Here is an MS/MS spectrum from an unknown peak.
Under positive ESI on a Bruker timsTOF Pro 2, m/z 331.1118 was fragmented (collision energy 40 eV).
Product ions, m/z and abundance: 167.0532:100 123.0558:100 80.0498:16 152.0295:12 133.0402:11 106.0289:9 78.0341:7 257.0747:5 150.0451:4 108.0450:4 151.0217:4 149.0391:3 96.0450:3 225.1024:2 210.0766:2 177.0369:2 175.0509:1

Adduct [M+H]+ -> M = 331.1118 - 1.0073 = 330.1045 Da
Elemental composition C17H18N2O3S (+2.2 ppm, RDBE 10), picked from 74 formulas within 10 ppm.
Assign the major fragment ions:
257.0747 C14H13N2OS+, loss of C3H6O2 (methyl acetate or propionic acid)
167.0532 C9H11OS+, loss of C8H8N2O2
133.0402 C7H5N2O+, loss of C10H14O2S
123.0558 C6H7N2O+, loss of C11H12O2S
108.0450 C6H6NO+, loss of C11H13NO2S
106.0289 C6H4NO+, loss of C11H15NO2S
80.0498 C5H6N+, loss of C12H13NO3S
78.0341 C5H4N+, loss of C12H15NO3S
Pretty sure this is methyl 3-[4-(methylsulfanyl)phenyl]-3-[(pyridin-3-yl)formamido]propanoate, C17H18N2O3S, SMILES COC(=O)CC(NC(=O)c1cccnc1)c1ccc(SC)cc1.
